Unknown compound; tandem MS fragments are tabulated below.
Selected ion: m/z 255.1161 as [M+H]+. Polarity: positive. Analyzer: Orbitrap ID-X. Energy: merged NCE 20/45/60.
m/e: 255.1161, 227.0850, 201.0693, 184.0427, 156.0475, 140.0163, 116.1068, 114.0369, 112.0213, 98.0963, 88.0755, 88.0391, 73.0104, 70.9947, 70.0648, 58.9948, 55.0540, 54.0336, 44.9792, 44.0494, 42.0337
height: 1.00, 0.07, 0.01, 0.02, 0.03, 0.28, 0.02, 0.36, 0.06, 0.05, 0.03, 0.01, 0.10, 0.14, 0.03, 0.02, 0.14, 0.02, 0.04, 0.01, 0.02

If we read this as [M+H]+, the neutral should be 255.1161 - 1.0073 = 254.1088 Da.
Tolerance 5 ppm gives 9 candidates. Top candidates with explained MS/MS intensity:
C12H18N2O2S -0.3 ppm, 100%
C10H12F2N6 -1.3 ppm, 25%
C7H19ClN6S +3.1 ppm, 85%
C9H16F2N2O4 +4.0 ppm, 22%
C9H19FN2O3S -4.8 ppm, 72%
m/z 88.0755 cannot arise from C7H19ClN6S, but from C12H18N2O2S it is readily C4H10NO+.
Preferred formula C12H18N2O2S -- -0.3 ppm, RDBE 5, strongest fragment support.
Observed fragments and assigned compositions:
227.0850 C10H15N2O2S+, loss of ethylene (C2H4)
140.0163 C6H6NOS+, loss of C6H13NO
114.0369 C5H8NS+, loss of C7H11NO2
112.0213 C5H6NS+, loss of C7H13NO2
98.0963 C6H12N+, loss of C6H7NO2S
70.0648 C4H8N+, loss of C8H11NO2S
55.0540 C4H7+, loss of C8H12N2O2S
Here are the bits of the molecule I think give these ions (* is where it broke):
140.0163 *C(=O)c1sc(C)nc1C
114.0369 *c1sc(C)nc1C
112.0213 *c1sc(C)nc1C
98.0963 *CCN(*)C1CCC1
Conclusion: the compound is Cc1nc(C)c(C(=O)N(CCO)C2CCC2)s1, formula C12H18N2O2S.
Alternative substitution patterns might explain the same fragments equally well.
